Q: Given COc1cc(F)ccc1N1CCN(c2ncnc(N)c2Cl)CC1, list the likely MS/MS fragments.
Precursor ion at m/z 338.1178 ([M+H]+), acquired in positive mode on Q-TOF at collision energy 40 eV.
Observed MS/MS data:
+++ [> 30 %]: 171.0435 [C6H8ClN4+]
++ [5–30 %]: 136.0559 [C8H7FN+] 138.0354 [C7H5FNO+] 139.0427 144.0326 168.0825 [C9H11FNO+] 197.0592 [C8H10ClN4+]
+ [≤ 5 %]: 170.0485 [C7H9ClN3+]
Collision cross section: 175.5
